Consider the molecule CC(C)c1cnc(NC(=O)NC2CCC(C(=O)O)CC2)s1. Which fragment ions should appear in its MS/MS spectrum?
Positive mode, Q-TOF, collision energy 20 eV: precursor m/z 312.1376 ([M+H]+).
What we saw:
(143.064,1.00) (C6H11N2S+)
(144.103,0.07) (C7H14NO2+)
(145.060,0.05)
(169.043,0.08) (C7H9N2OS+)
(312.138,0.52) (C14H22N3O3S+)
CCS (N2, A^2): 173.5
